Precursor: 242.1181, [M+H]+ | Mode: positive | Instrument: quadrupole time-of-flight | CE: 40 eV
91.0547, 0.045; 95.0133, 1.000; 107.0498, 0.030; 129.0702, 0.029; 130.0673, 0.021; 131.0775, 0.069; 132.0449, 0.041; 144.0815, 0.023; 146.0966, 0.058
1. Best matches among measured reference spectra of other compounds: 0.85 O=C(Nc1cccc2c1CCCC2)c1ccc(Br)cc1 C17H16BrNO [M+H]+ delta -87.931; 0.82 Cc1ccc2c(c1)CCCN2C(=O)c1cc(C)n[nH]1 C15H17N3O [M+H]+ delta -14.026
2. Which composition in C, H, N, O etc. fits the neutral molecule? C15H15NO2
3. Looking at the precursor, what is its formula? C15H16NO2+
4. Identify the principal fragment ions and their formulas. 146.0966 C10H12N+; 95.0133 C5H3O2+; 91.0547 C7H7+
5. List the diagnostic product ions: 91.0547 = benzyl/tropylium
6. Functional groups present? amide, benzene ring, furan
7. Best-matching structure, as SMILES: O=C(Nc1cccc2c1CCCC2)c1ccoc1
